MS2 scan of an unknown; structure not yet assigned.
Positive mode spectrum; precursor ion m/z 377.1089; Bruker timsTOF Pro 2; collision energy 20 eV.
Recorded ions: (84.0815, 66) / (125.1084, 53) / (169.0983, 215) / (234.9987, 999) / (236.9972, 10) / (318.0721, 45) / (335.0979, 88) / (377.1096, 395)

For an [M+H]+ ion, the uncharged species has mass 377.1089 - 1.0073 = 376.1016 Da.
We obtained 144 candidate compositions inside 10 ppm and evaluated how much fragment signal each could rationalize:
C14H18F2N4O4S -0.2 ppm, 100%
C19H21ClN2O2S +1.1 ppm, 99%
C12H20F3N2O6P +1.4 ppm, 100%
The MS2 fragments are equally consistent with C19H21ClN2O2S and with C14H18F2N4O4S; C19H21ClN2O2S is the formula (+1.1 ppm, RDBE 10).
Interpreting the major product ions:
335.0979 C17H20ClN2OS+, loss of ketene (C2H2O)
318.0721 C17H17ClNOS+, loss of C2H5NO
234.9987 C12H8ClOS+, loss of C7H14N2O
169.0983 C8H13N2O2+, loss of C11H9ClS
125.1084 C7H13N2+, loss of C12H9ClO2S
84.0815 C5H10N+, loss of C14H12ClNO2S; tetrahydropyridinium (piperidine type)
Annotation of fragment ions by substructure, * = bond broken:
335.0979 *NC1CCCN(C(=O)c2cc(C)c(-c3cccc(Cl)c3)s2)C1
318.0721 *C1CCCN(C(=O)c2cc(C)c(-c3cccc(Cl)c3)s2)C1
234.9987 *C(=O)c1cc(C)c(-c2cccc(Cl)c2)s1
169.0983 *C(=O)N1CCCC(NC(C)=O)C1
Compound: C1CCN(C(=O)c2cc(C)c(-c3cccc(Cl)c3)s2)CC1NC(C)=O; Formula: C19H21ClN2O2S
